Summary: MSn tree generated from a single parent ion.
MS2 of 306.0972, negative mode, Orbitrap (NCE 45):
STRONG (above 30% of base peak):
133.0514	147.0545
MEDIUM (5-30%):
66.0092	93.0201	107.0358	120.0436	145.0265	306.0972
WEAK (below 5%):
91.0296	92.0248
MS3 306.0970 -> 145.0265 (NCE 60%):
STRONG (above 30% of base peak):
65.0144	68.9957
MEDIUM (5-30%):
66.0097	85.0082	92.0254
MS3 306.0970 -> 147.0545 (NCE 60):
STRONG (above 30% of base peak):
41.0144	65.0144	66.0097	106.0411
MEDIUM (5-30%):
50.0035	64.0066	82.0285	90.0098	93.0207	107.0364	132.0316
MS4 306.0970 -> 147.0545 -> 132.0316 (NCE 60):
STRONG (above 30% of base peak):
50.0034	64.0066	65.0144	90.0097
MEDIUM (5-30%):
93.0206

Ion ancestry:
C14H11F3N5- -(C7H7N5)-> C7H4F3-
C14H11F3N5- -(C8H6F3)-> C6H5N5- -(CH3)-> C5H2N5-
{"adduct": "[M-H]-", "formula": "C14H12F3N5", "smiles": "Cc1cc(NCc2ccc(C(F)(F)F)cc2)n2ncnc2n1"}
